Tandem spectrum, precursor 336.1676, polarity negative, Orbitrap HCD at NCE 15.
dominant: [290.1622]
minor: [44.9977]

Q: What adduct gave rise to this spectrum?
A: [M+HCOO]-
Q: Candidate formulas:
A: C14H21N5O2 (-0.4 ppm), C14H29NOS2 (+1.2 ppm), C9H21F4N5O (+4.0 ppm), C11H22FN5O3 (-4.4 ppm); 6 CHNOPSFCl formulas within 5 ppm
Q: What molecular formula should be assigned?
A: C14H21N5O2
Q: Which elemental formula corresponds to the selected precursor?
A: C15H22N5O4-
Q: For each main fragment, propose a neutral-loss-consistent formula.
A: 290.1622 C14H20N5O2-
Q: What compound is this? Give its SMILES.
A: CN(C)C(=O)CN1CCC(NC(=O)c2ccnnc2)CC1
